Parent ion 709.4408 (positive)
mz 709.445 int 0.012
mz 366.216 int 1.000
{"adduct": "[2M+Na]+", "formula": "C20H29N3O2", "instrument": "Bruker timsTOF Pro 2", "collision_energy": "20/40/60 eV combined", "ccs": "266.0"}
